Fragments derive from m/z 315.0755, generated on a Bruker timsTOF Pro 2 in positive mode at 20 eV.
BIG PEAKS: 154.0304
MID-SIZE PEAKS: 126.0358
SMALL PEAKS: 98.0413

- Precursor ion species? [M+H]+
- Candidate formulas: C9H16FN2O7P (+1.0 ppm), C14H10F4N2O2 (+1.2 ppm), C10H16ClF5O3 (-8.2 ppm); 73 CHNOPSFCl formulas within 10 ppm
- Predicted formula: C14H10F4N2O2
- Exercise: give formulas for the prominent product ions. 154.0304 C7H5FNO2+
- What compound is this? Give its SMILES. O=C(Cn1cc(F)ccc1=O)Nc1ccccc1C(F)(F)F
- What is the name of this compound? 2-(5-fluoro-2-oxo-1,2-dihydropyridin-1-yl)-N-[2-(trifluoromethyl)phenyl]acetamide
